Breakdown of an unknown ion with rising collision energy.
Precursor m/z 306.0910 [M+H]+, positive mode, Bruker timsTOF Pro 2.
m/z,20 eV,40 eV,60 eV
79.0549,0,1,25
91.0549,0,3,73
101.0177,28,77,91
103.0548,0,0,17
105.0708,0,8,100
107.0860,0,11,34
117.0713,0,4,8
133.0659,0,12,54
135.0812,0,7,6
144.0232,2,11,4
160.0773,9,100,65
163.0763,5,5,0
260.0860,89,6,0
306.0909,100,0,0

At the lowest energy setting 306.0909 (C14H16N3O3S+) is the base peak; at the highest, 105.0708 (C8H9+) is.
Fragments: 260.0860 C13H14N3OS+, 160.0773 C10H10NO+, 144.0232 C4H6N3OS+, 133.0659 C9H9O+, 107.0860 C8H11+, 105.0708 C8H9+, 103.0548 C8H7+, 101.0177 C3H5N2S+
Formula: C14H15N3O3S
Smiles: Cc1ccc(C(NC(=O)c2snnc2C)C(=O)O)cc1C
